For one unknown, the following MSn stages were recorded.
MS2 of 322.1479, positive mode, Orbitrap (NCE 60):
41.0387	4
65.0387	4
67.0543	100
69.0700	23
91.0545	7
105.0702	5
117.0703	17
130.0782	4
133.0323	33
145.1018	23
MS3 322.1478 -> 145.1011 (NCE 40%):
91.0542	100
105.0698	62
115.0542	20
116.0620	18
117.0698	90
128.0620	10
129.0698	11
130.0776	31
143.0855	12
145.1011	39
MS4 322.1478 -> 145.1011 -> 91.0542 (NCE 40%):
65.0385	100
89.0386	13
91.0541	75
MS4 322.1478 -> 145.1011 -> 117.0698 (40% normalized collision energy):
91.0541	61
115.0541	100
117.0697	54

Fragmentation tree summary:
C17H24NO3S+ -(C6H11NO3S)-> C11H13+ -(C4H6)-> C7H7+
C17H24NO3S+ -(C6H11NO3S)-> C11H13+ -(C2H4)-> C9H9+
Adduct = [M+H]+
Formula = C17H23NO3S
Smiles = CC1(C)c2ccccc2CCN1C(=O)C1CCS(=O)(=O)CC1
